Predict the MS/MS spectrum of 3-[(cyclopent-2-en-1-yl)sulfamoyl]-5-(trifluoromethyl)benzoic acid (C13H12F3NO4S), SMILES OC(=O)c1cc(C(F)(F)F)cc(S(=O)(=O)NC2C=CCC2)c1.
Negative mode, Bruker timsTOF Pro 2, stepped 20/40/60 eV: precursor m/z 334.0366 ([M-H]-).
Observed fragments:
mz,intensity,formula
146.0278,35,C5H8NO2S-
159.0303,2,
160.0152,17,C7H3F3O-
207.9820,5,C7H3F3O2S-
224.0005,4,C7H5F3NO2S-
226.0854,2,
290.0471,100,C12H11F3NO2S-
334.0378,15,C13H11F3NO4S-
